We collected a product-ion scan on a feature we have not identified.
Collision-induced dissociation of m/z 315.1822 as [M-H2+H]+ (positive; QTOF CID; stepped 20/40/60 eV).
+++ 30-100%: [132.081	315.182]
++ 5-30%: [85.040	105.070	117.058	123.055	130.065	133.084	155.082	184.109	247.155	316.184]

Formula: C17H24N4O2
Name: N-[2-methyl-2-(1,2,3,4-tetrahydroisoquinolin-2-yl)propyl]-2-oxoimidazolidine-4-carboxamide
Smiles: CC(C)(CNC(=O)C1CNC(=O)N1)N1CCc2ccccc2C1
